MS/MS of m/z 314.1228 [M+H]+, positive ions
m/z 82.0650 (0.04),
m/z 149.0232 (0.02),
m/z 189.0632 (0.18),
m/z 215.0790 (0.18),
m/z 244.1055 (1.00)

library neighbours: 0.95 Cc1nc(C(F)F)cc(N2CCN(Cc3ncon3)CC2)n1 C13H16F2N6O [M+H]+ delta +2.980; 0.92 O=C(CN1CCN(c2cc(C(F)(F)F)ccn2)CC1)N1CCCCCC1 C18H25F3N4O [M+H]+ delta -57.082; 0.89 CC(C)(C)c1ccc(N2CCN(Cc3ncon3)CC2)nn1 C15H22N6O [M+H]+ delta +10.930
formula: C13H14F3N5O
smiles: FC(F)(F)c1ccc(N2CCN(Cc3nnco3)CC2)nc1
instrument: Orbitrap ID-X
collision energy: 30% (normalized)
